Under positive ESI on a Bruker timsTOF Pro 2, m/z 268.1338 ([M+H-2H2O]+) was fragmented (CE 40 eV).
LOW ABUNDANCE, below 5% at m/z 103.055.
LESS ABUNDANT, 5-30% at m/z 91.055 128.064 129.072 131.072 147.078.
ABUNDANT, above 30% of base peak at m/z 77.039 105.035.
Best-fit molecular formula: C17H21NO4. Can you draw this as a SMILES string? CCOC1CC2CCC(C1)N2C(=O)c1ccc(C(=O)O)cc1.
